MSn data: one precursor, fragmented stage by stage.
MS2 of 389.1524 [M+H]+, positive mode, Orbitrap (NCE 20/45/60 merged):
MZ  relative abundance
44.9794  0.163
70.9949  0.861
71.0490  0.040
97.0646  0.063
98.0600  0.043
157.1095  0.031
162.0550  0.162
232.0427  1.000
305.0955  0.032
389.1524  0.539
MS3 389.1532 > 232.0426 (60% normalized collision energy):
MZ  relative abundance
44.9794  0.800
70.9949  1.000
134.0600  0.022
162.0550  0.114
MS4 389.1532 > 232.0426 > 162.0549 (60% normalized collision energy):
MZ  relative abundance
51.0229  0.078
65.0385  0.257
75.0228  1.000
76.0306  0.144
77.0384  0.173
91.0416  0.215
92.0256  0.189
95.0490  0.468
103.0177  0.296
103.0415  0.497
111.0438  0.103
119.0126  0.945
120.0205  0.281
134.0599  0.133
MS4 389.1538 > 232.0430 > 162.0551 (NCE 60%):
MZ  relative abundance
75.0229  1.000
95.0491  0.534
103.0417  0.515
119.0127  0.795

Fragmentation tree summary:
C20H25N2O4S+ -(C8H15NO2)-> C12H10NO2S+
1. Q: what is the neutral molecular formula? C20H24N2O4S
2. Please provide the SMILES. O=C(OC)c1ccc(-c2nc(CN3CCOC(C4CCCO4)C3)cs2)cc1
